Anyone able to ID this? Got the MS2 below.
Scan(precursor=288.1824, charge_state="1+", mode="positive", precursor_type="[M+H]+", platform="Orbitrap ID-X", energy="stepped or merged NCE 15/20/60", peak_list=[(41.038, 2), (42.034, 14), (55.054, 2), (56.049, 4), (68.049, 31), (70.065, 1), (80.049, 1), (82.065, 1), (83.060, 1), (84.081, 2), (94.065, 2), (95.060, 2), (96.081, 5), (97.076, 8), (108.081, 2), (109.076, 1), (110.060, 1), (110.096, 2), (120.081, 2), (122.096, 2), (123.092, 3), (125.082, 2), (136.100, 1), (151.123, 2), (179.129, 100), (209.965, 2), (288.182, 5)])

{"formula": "C15H21N5O", "smiles": "c1(C)cccnc1OC1CCN(Cc2cn(C)nn2)CC1"}
